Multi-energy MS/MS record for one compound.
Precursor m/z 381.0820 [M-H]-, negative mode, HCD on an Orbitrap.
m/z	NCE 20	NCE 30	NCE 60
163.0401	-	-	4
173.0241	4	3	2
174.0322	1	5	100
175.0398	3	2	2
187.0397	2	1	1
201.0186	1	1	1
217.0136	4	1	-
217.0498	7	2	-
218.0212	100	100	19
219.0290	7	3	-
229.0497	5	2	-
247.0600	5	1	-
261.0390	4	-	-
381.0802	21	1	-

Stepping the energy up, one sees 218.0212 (C11H6O5-) lose its lead to 174.0322 (C10H6O3-).
Formula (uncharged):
C17H18O10
Which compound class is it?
Organic oxygen compounds > Organooxygen compounds > Carbohydrates and carbohydrate conjugates
Any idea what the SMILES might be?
O=C(O)c1cc(O)c2cccc(O)c2c1OC1OC(CO)C(O)C(O)C1O
